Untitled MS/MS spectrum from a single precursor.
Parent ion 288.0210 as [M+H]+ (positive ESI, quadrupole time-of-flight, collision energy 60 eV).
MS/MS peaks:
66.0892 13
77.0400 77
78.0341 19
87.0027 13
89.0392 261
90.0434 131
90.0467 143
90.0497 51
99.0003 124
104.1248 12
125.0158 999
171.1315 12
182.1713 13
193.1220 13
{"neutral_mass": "287.0131", "precursor_ion": "C10H11ClN3O3S+", "fragments": "125.0158 C7H6Cl+, 90.0467 C7H6+, 89.0392 C7H5+, 77.0400 C6H5+", "diagnostic_ions": "125.0158 = chlorobenzyl, 77.0400 = phenyl", "formula": "C10H10ClN3O3S", "rdbe": "7", "groups": "phenol, benzene ring, aryl chloride", "name": "5-[(4-chlorophenyl)methanesulfonyl]-4-methyl-4H-1,2,4-triazol-3-ol", "smiles": "c1cc(CS(=O)(=O)c2nnc(O)n2C)ccc1Cl"}
